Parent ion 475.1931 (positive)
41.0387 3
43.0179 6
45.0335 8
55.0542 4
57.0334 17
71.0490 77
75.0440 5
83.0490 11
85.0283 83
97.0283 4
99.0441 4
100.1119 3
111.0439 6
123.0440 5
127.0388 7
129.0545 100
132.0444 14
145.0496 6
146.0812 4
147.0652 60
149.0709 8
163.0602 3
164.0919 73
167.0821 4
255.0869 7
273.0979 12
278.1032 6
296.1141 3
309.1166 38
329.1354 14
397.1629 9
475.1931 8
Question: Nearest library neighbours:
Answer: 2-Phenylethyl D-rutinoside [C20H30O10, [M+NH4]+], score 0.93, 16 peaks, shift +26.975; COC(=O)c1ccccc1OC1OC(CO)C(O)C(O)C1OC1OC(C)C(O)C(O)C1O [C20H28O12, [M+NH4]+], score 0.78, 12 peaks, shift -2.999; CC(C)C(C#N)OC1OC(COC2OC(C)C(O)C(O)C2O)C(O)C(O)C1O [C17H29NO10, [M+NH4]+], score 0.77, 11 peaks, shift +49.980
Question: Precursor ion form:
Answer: [M+NH4]+
Question: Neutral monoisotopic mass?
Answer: 457.1584
Question: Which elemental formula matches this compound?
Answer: C20H27NO11
Question: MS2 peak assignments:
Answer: 129.0545 C6H9O3+; 85.0283 C4H5O2+; 71.0490 C4H7O+
Question: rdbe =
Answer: 8
Question: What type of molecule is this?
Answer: Organooxygen compounds / Carbohydrates and carbohydrate conjugates
Question: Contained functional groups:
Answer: phenol, alcohol, nitrile, glycoside, benzene ring
Question: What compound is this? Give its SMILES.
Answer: CC1OC(OC2C(OC(C#N)c3ccc(O)cc3)OC(CO)C(O)C2O)C(O)C(O)C1O
Question: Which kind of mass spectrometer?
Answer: Orbitrap ID-X, MSn scans merged into one pseudo-MS2
Question: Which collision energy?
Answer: merged NCE 15/20/40/60
